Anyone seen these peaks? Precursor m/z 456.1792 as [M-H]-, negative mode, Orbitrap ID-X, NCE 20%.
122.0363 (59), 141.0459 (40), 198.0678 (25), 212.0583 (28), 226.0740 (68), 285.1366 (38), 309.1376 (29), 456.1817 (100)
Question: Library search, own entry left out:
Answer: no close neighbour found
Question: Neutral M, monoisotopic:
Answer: 457.1862
Question: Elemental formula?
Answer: C24H23N7O3
Question: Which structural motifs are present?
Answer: amide; lactam; benzene ring; pyrimidine
Question: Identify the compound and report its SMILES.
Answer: O=C(Cn1cnc2c(nnn2-c2ccccc2)c1=O)NCc1ccccc1CN1CCCC1=O
